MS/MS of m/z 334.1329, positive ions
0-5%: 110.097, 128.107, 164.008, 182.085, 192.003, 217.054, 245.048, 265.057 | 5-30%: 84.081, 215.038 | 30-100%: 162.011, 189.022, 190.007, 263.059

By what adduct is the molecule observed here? [M+H]+
Formulas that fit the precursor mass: C11H22ClF2N3O4 (-3.2 ppm), C17H20ClN3O2 (+3.7 ppm), C9H24ClN5O4S (+5.6 ppm), C13H24N3O3PS (-5.9 ppm), C15H24FNO2S2 (+7.1 ppm); 56 CHNOPSFCl formulas within 10 ppm
Proposed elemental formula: C17H20ClN3O2
Ion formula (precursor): C17H21ClN3O2+
Fragment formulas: 263.059 C13H12ClN2O2+; 217.054 C12H10ClN2+; 215.038 C12H8ClN2+; 190.007 C10H5ClNO+; 189.022 C10H6ClN2+; 162.011 C9H5ClN+; 84.081 C5H10N+
Which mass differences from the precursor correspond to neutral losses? C4H9N (pyrrolidine) to 263.059
Compound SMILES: c1cc(C(=O)NC(CO)CN2CCCC2)c2ccc(Cl)cc2n1
What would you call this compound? 7-chloro-N-[1-hydroxy-3-(pyrrolidin-1-yl)propan-2-yl]quinoline-4-carboxamide
Instrument: Bruker timsTOF Pro 2
Collision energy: 40 eV
